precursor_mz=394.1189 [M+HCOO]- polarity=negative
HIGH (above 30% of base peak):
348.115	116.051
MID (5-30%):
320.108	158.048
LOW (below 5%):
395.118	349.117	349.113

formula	C15H19N5O3S
rdbe	9
smiles	CS(=O)(=O)N1CCC(NC(=O)c2cn(-c3ccccc3)nn2)CC1
instrument	Bruker timsTOF Pro 2
collision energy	stepped 20/40/60 eV
ccs	191.2
